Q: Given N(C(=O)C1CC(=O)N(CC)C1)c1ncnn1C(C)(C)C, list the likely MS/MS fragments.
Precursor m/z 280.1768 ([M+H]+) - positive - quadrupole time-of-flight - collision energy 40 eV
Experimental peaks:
Product m/z	int
139.062	100
167.057	48
85.051	36
121.051	17
112.076	11
84.044	8
97.051	4
111.031	3
179.057	2
CCS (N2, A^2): 161.3
